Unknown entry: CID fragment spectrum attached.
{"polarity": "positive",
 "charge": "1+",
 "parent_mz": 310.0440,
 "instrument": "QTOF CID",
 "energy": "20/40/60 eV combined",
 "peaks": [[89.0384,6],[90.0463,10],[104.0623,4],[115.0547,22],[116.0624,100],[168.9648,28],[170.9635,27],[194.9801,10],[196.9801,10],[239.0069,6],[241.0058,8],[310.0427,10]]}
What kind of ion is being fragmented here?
[M+H-NH3]+
Formula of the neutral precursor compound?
C14H19BrN2O2
Structure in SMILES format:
c1cc(CCCCC(=O)N(C)CC(N)=O)ccc1Br
